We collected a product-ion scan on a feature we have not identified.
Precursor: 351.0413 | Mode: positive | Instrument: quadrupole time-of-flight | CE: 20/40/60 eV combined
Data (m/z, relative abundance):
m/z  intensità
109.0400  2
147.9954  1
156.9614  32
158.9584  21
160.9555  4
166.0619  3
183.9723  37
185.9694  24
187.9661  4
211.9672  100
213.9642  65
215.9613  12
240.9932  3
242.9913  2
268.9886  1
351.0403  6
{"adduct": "[M+H]+", "formula": "C15H12Cl2N4O2", "smiles": "O=C(NCc1nc(C2CC2)no1)c1[nH]c2ccc(Cl)cc2c1Cl"}
